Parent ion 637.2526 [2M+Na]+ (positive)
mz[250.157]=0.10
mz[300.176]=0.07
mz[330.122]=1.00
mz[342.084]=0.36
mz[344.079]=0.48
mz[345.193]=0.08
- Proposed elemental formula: C15H18FN3O3
- Exercise: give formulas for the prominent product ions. 330.122 C15H18FN3NaO3+
- Which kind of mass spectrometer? Bruker timsTOF Pro 2
- CE: 20 eV
- CCS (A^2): 243.7
